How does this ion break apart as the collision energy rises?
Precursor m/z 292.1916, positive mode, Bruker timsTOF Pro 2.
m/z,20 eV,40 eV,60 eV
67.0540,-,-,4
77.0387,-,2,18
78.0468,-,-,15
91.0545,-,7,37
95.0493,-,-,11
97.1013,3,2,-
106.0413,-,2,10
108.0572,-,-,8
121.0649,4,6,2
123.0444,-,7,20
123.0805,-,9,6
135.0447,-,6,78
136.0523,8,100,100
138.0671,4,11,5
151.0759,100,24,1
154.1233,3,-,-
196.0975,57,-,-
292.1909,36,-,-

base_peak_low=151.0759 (C9H11O2+); base_peak_high=136.0523 (C8H8O2+)
Question: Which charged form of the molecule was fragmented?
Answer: [M+H]+
Question: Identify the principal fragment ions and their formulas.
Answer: 196.0975 C10H14NO3+; 151.0759 C9H11O2+; 138.0671 C8H10O2+; 136.0523 C8H8O2+; 135.0447 C8H7O2+; 123.0444 C7H7O2+; 95.0493 C6H7O+; 91.0545 C7H7+
Question: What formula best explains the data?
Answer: C17H25NO3
Question: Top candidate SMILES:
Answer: C1(NC(=O)COc2ccc(C)cc2OC)CCCCCC1
